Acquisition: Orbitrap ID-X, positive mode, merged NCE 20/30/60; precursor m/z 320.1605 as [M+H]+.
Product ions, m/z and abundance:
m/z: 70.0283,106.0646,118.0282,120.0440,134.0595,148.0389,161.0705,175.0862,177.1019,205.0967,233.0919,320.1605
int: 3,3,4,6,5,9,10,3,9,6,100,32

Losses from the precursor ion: C4H9NO (morpholine) to 233.0919. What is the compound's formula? C16H21N3O4. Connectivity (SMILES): Nc1cc(C(=O)N2CCOCC2)cc(C(=O)N2CCOCC2)c1.
